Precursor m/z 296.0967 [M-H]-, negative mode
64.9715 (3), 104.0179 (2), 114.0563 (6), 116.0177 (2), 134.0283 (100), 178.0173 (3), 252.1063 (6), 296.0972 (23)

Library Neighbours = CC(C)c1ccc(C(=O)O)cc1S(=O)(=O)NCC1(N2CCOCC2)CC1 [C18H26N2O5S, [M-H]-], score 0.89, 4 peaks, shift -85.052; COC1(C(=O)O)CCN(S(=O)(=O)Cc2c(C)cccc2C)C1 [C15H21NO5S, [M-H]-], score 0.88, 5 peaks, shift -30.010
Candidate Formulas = C14H19NO4S (+1.7 ppm), C12H21F2NOS2 (+2.4 ppm), C8H20N5O3PS (+5.1 ppm), C14H16FNO5 (+9.2 ppm); 32 CHNOPSFCl formulas within 10 ppm
Formula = C14H19NO4S
Fragments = 252.1063 C13H18NO2S-; 134.0283 C4H8NO2S-; 114.0563 C5H8NO2-; 64.9715 HO2S-
Smiles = CC(CS(=O)(=O)N1CC(C)(C(=O)O)C1)c1ccccc1
Name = 3-methyl-1-(2-phenylpropanesulfonyl)azetidine-3-carboxylic acid
Instrument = Bruker timsTOF Pro 2
Collision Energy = 20 eV
Ccs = 168.1
